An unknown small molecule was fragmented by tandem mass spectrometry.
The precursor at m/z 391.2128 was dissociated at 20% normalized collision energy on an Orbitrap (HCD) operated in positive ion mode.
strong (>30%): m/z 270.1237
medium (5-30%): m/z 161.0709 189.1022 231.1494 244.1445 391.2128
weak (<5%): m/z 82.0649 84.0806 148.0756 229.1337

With [M+H]+ as the ion type, we get M = 391.2128 - 1.0073 = 390.2055.
Of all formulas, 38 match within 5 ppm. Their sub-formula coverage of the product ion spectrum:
C23H26N4O2 -0.1 ppm, 100%
C14H28FN8O2P -0.4 ppm, 100%
C13H24F2N10O2 +0.9 ppm, 100%
C20H27FN4O3 -3.1 ppm, 100%
C13H27FN10OS -4.8 ppm, 100%
Rather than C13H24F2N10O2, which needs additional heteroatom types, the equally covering C23H26N4O2 is selected (-0.1 ppm, RDBE 13).
Peak-by-peak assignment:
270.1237 C15H16N3O2+, loss of C8H11N
244.1445 C14H18N3O+, loss of C9H9NO
231.1494 C14H19N2O+, loss of C9H8N2O
189.1022 C11H13N2O+, loss of C12H14N2O
161.0709 C9H9N2O+, loss of C14H18N2O
84.0806 C5H10N+, loss of C18H17N3O2; tetrahydropyridinium (piperidine type)
Here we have N-(3,5-DIMETHYLPHENYL)-4-(6-METHYL-4-OXO-3,4-DIHYDROQUINAZOLIN-3-YL)PIPERIDINE-1-CARBOXAMIDE, C23H26N4O2, whose SMILES is Cc1cc(C)cc(NC(=O)N2CCC(n3cnc4ccc(C)cc4c3=O)CC2)c1.
